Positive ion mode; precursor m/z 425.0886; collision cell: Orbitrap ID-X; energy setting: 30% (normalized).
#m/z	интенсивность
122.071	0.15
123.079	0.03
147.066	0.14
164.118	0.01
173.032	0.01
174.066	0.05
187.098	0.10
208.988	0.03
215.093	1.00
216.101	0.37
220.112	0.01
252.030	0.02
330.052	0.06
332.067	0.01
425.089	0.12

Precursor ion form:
[M+H]+
Candidate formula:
C18H15F3N4O3S
Top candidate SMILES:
O=S(=O)(NCCn1ccn2nc(-c3ccco3)cc12)c1ccc(C(F)(F)F)cc1
